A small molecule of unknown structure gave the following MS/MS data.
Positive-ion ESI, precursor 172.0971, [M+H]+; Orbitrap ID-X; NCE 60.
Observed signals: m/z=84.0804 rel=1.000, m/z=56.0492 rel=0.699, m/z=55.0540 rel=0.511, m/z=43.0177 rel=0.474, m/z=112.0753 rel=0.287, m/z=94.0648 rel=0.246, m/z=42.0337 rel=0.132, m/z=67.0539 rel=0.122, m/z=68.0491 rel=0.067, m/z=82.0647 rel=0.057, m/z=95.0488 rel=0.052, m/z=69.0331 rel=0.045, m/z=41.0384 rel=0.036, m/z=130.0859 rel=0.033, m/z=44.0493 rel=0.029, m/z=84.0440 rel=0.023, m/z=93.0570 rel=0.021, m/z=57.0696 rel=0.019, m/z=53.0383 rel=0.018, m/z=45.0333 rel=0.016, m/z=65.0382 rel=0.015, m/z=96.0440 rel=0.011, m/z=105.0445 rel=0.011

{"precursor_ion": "C8H14NO3+", "fragments": "112.0753 C6H10NO+; 94.0648 C6H8N+; 84.0804 C5H10N+; 67.0539 C5H7+; 56.0492 C3H6N+; 55.0540 C4H7+; 43.0177 C2H3O+; 42.0337 C2H4N+", "formula": "C8H13NO3", "rdbe": "3", "smiles": "CC(=O)N1CCC(C(=O)O)CC1"}
